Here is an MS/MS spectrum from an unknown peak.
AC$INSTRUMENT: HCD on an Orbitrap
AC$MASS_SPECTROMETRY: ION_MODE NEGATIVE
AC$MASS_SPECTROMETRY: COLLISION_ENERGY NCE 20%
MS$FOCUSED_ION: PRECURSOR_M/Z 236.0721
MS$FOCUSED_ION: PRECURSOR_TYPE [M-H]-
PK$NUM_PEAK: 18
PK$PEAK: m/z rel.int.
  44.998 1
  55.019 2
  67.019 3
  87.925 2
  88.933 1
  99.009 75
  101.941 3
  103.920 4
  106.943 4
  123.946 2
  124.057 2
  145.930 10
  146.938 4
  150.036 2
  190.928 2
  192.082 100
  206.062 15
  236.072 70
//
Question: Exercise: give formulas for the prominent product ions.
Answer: 206.062 C11H9FNO2-; 192.082 C11H11FNO-; 99.009 C4H3O3-
Question: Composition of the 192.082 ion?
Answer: C11H11FNO-
Question: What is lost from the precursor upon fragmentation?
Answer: CH2O (formaldehyde) to 206.062; CO2 (carbon dioxide) to 192.082
Question: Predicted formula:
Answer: C12H12FNO3
Question: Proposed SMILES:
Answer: Cc1cc(N2CC(C(=O)O)CC2=O)ccc1F
